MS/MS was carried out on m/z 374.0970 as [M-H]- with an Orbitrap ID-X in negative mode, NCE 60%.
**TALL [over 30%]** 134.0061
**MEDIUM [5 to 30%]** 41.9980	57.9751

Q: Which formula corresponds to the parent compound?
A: C21H17N3O2S
Q: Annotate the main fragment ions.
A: 41.9980 CNO-
Q: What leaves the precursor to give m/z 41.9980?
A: C20H16N2OS
Q: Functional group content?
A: amide, benzene ring, thiazole
Q: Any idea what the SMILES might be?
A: O=C(NCCNC(=O)c1cccc2ccccc12)c1nc2ccccc2s1
